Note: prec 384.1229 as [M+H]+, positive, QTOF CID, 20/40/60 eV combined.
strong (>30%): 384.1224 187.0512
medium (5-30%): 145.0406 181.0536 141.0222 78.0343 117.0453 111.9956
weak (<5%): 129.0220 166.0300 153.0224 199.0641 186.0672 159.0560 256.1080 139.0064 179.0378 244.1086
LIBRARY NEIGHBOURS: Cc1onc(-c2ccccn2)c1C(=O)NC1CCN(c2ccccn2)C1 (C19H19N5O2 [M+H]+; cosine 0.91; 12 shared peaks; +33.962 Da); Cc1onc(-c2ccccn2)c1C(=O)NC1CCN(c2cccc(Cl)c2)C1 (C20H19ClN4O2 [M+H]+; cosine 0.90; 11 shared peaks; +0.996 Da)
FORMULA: C19H18ClN5O2
SMILES: N1(c2ncccc2Cl)CCC(NC(=O)c2c(-c3ccccn3)noc2C)C1
